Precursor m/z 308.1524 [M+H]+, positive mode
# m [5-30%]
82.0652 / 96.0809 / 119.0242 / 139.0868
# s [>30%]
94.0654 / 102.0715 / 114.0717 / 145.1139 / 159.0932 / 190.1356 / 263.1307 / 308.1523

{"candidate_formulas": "C16H22ClN3O (-0.1 ppm), C14H18FN5O2 (+2.2 ppm), C13H23ClFN3O2 (-3.8 ppm), C17H25NS2 (+7.4 ppm), C9H21N7O3S (+8.0 ppm); 22 CHNOPSFCl formulas within 10 ppm", "formula": "C14H18FN5O2", "neutral_losses": "CH3NO (formamide (or NH3 + CO)) to 263.1307", "smiles": "CN(CC1CC(F)CN1CC(N)=O)C(=O)c1cc(C#N)c[nH]1", "name": "N-{[(2S,4S)-1-(carbamoylmethyl)-4-fluoropyrrolidin-2-yl]methyl}-4-cyano-N-methyl-1H-pyrrole-2-carboxamide", "instrument": "Bruker timsTOF Pro 2", "collision_energy": "20/40/60 eV combined", "ccs": "173.8"}
